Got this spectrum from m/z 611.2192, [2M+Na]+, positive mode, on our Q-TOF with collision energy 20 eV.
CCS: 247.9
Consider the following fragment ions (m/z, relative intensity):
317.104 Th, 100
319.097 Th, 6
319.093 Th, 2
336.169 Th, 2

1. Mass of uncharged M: 294.1150
2. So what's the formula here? C13H18N4O2S
3. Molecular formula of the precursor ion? C26H36N8NaO4S2+
4. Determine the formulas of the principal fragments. 317.104 C13H18N4NaO2S+
